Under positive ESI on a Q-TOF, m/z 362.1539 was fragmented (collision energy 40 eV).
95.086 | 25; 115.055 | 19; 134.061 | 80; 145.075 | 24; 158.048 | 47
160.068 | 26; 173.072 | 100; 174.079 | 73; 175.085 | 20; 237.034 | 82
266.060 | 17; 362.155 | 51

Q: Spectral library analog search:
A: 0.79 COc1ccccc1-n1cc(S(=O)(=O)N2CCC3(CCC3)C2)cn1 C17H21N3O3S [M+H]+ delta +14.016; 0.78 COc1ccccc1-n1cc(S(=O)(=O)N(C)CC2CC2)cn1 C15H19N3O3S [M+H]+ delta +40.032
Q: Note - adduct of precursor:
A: [M+H]+
Q: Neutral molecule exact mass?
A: 361.1460
Q: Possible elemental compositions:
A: C18H23N3O3S (+1.7 ppm), C15H30ClF2NS2 (-2.8 ppm), C16H28NO4PS (-2.9 ppm), C23H23NOS (-9.4 ppm); 77 CHNOPSFCl formulas within 10 ppm
Q: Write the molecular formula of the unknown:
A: C18H23N3O3S
Q: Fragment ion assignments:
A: 174.079 C10H10N2O+; 173.072 C10H9N2O+; 158.048 C9H6N2O+; 145.075 C9H9N2+; 95.086 C7H11+
Q: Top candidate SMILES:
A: COc1ccccc1-n1cc(S(=O)(=O)N2CC3(CCCCC3)C2)cn1
